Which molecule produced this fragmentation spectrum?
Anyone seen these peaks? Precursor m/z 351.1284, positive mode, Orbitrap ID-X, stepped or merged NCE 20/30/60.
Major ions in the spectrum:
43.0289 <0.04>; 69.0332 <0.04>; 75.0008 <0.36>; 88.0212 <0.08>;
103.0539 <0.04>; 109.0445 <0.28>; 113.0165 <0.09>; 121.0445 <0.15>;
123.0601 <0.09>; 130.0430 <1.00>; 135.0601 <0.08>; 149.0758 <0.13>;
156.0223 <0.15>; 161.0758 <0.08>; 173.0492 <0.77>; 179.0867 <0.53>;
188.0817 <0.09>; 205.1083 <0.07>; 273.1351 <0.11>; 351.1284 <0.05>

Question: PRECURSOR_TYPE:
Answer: [M+H]+
Question: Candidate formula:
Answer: C16H19FN4O2S
Question: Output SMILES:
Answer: CCc1nnc(NC(=O)NC2(c3ccc(F)cc3)CCOCC2)s1
Question: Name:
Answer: 3-(5-ethyl-1,3,4-thiadiazol-2-yl)-1-[4-(4-fluorophenyl)oxan-4-yl]urea
